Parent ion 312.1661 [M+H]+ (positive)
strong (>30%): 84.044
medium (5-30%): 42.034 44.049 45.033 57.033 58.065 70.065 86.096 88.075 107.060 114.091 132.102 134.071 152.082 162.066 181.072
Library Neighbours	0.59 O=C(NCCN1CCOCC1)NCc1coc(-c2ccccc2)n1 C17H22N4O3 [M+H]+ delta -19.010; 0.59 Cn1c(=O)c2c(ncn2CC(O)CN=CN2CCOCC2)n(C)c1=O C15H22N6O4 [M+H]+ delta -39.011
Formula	C13H21N5O4
Precursor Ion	C13H22N5O4+
Fragments	114.091 C6H12NO+; 88.075 C4H10NO+; 84.044 C4H6NO+
Class	Purines and purine derivatives
Groups	alcohol, tertiary amine, imidazole, pyrimidine
Smiles	CN(CCO)CC(O)Cn1cnc2c1c(=O)n(C)c(=O)n2C
Name	Xanthinol
Instrument	Orbitrap ID-X
Collision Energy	60% (normalized)
